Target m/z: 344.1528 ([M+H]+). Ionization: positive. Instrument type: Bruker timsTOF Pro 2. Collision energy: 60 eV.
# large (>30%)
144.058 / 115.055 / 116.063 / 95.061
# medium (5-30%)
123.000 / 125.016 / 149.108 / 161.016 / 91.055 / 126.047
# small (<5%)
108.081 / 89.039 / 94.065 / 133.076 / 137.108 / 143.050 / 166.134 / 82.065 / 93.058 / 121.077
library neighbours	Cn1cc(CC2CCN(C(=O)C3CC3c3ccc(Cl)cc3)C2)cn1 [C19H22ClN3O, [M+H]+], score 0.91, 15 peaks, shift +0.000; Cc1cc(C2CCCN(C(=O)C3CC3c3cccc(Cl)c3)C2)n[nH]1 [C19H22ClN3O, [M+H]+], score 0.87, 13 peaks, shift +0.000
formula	C19H22ClN3O
smiles	Cn1cc(CC2CCN(C(=O)C3CC3c3cccc(Cl)c3)C2)cn1
name	4-({1-[2-(3-chlorophenyl)cyclopropanecarbonyl]pyrrolidin-3-yl}methyl)-1-methyl-1H-pyrazole
